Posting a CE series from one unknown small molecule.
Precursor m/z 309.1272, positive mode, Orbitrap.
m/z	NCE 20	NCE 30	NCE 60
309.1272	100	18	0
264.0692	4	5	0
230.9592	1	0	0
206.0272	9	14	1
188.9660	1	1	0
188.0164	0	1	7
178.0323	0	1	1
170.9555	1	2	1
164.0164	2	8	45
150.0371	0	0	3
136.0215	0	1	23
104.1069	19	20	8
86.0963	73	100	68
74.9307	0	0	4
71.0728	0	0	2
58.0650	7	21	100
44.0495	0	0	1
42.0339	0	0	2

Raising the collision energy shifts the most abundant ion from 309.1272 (C15H21N2O3S+) to 58.0650 (C3H8N+).
{"adduct": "[M+H]+", "formula": "C15H20N2O3S", "smiles": "C(CCOC(=O)CC1Sc2ccccc2NC1=O)N(C)C"}
